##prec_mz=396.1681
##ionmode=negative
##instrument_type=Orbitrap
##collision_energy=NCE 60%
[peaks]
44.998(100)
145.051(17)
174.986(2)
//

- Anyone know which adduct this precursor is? [M+HCOO]-
- What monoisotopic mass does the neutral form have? 351.1695
- Formula: C19H21N5O2
- What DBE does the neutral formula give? 12
- Structural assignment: Cc1ccc(CNC(=O)C2CCN(c3cnc4nccnc4c3)CC2)o1
- Annotated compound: N-[(5-METHYLFURAN-2-YL)METHYL]-1-{PYRIDO[2,3-B]PYRAZIN-7-YL}PIPERIDINE-4-CARBOXAMIDE
